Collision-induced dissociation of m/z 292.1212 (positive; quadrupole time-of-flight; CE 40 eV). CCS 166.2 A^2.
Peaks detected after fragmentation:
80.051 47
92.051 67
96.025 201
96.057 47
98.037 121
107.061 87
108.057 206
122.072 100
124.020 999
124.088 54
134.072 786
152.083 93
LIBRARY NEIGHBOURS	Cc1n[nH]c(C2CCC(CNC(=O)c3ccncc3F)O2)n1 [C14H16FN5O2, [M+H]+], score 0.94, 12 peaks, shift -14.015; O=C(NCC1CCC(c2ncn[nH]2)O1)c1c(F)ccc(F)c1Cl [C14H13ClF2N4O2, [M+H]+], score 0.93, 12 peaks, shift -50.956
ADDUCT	[M+H]+
NEUTRAL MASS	291.1132
FORMULA	C13H14FN5O2
FRAGMENTS	124.020 C6H3FNO+, 96.025 C5H3FN+
RDBE	9
GROUPS	amide, pyridine, aryl fluoride
SMILES	O=C(NCC1CCC(c2ncn[nH]2)O1)c1ccncc1F
NAME	3-fluoro-N-{[(2R,5S)-5-(1H-1,2,4-triazol-5-yl)oxolan-2-yl]methyl}pyridine-4-carboxamide
